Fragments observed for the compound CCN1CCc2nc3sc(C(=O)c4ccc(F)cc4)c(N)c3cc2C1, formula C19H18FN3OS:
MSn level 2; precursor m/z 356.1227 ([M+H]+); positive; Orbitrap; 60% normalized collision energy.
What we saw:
{"peaks": [[58.065, 62, "C3H8N+"], [123.024, 51, "C7H4FO+"], [175.033, 10, "C9H7N2S+"], [203.027, 18, "C10H7N2OS+"], [221.038, 6], [299.065, 100, "C16H12FN2OS+"], [301.081, 16, "C16H14FN2OS+"], [313.081, 20, "C17H14FN2OS+"]]}
